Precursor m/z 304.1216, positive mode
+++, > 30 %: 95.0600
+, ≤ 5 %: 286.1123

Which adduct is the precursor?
[M+H]+
Exact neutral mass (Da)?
303.1154
Which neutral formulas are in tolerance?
C16H18ClN3O (+1.6 ppm), C10H22FNO6S (-2.8 ppm), C14H17N5OS (-3.5 ppm), C14H23ClNO2P (-3.9 ppm), C15H23Cl2NO (-4.4 ppm); 17 CHNOPSFCl formulas within 5 ppm
Assigned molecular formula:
C14H17N5OS
Report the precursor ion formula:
C14H18N5OS+
Annotation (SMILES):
Cn1cc(Cn2cc(CC(C)(O)c3cccs3)nn2)cn1
MS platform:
Orbitrap ID-X
CE:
NCE 20
